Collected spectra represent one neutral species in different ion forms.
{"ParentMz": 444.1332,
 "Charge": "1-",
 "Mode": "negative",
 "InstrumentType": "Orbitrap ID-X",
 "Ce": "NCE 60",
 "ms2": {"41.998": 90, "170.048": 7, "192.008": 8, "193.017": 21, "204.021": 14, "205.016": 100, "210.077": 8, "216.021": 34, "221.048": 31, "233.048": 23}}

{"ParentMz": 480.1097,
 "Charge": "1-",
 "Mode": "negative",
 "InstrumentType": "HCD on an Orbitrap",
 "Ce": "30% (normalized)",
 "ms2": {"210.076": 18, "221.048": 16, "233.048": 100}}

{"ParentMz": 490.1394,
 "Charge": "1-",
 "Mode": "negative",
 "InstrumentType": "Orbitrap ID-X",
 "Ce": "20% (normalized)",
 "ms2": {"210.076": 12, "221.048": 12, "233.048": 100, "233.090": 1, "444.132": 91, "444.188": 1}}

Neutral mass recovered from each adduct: 445.1405 from 444.1332 as [M-H]-; 445.1403 from 480.1097 as [M+Cl]-; 445.1412 from 490.1394 as [M+HCOO]-.
{"formula": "C22H24ClN3O5", "fragments": "from the [M+HCOO]- precursor, 444.132 C22H23ClN3O5-, 233.048 C12H10ClN2O-, 221.048 C11H10ClN2O-, 210.076 C10H12NO4-", "smiles": "COc1cc(C(=O)N2CCC3(CC2)NC(=O)c2ccc(Cl)cc2N3)cc(OC)c1OC", "name": "7'-CHLORO-1-(3,4,5-TRIMETHOXYBENZOYL)-3',4'-DIHYDRO-1'H-SPIRO[PIPERIDINE-4,2'-QUINAZOLIN]-4'-ONE"}
